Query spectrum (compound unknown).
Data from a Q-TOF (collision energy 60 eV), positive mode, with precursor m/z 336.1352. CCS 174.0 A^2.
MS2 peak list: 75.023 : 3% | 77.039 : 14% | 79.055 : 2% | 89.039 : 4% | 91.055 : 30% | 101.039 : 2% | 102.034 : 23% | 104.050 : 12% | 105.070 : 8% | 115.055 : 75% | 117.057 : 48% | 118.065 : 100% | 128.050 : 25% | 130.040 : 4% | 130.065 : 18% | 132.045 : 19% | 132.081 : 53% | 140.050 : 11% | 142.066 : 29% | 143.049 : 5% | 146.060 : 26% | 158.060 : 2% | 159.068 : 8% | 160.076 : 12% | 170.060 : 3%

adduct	[M+H]+
formula	C19H17N3O3
smiles	N#Cc1ccccc1OCC(=O)NCC1CC(=O)Nc2ccccc21
